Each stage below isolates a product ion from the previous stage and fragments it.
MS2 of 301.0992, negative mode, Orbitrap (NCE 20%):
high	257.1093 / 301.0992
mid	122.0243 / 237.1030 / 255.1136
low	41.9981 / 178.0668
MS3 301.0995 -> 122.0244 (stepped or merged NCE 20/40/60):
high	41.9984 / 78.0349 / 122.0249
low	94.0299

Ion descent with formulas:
C16H14FN2O3- -(C10H10FNO)-> C6H4NO2-
{"adduct": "[M-H]-", "formula": "C16H15FN2O3", "smiles": "OC(=O)c1cc(C(=O)NCCCc2cccc(F)c2)ccn1"}
